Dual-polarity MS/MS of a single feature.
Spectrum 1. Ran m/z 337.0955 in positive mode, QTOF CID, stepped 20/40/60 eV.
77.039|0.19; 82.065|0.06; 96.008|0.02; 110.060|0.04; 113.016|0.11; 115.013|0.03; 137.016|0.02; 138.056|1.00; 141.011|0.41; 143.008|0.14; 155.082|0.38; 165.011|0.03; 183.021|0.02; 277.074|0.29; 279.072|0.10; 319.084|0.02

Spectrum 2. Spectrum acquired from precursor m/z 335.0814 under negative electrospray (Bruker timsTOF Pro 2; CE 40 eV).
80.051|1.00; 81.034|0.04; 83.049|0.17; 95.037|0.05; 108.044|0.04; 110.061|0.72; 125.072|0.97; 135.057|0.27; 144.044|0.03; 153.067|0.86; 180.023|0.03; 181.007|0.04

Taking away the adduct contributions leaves 336.0882 from 337.0955 as [M+H]+; 336.0887 from 335.0814 as [M-H]-.
FORMULA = C16H17ClN2O4
FRAGMENTS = from the [M+H]+ precursor, 277.074 C14H14ClN2O2+; 155.082 C7H11N2O2+; 138.056 C7H8NO2+; 113.016 C6H6Cl+; 77.039 C6H5+
SMILES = CC(C)c1ocnc1C(=O)NC(CC(=O)O)c1ccccc1Cl
